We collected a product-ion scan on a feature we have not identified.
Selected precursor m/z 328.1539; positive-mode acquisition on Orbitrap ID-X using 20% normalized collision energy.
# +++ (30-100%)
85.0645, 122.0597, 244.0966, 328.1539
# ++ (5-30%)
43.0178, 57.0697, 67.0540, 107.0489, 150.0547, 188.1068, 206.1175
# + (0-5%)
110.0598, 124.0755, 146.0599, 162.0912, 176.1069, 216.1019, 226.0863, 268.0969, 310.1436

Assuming [M+H]+, subtracting the adduct gives 328.1539 - 1.0073 = 327.1466 Da for the neutral.
Tolerance 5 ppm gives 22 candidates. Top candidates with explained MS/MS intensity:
C14H22ClN5O2 +1.3 ppm, 98%
C19H21NO4 -1.3 ppm, 100%
C13H22N5O3P +1.8 ppm, 99%
C12H18FN7O3 +3.4 ppm, 99%
C12H21N7O2S -3.4 ppm, 100%
Tie-break: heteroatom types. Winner C19H21NO4 (-1.3 ppm, RDBE 10); runner-up C12H21N7O2S needs more element kinds.
Fragment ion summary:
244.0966 C14H14NO3+, loss of C5H8O
206.1175 C12H16NO2+, loss of C7H6O2
122.0597 C7H8NO+, loss of C12H14O3
107.0489 C7H7O+, loss of C12H15NO3
85.0645 C5H9O+, loss of C14H13NO3
67.0540 C5H7+, loss of C14H15NO4
43.0178 C2H3O+, loss of C17H19NO3
Conclusion: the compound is c1ccc(OCC2CCCO2)cc1NC(=O)COc1ccccc1, formula C19H21NO4.
